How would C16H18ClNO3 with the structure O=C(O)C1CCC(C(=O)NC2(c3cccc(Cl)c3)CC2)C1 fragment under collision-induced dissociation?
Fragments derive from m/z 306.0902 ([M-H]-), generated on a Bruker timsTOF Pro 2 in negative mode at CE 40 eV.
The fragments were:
111.001 202
123.081 130
125.097 767
130.066 753
138.056 247
142.067 129
149.016 227
155.037 140
163.016 90
166.043 328
193.029 159
244.090 422
260.084 999
262.099 339
288.082 275
306.092 319
CCS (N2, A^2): 186.9
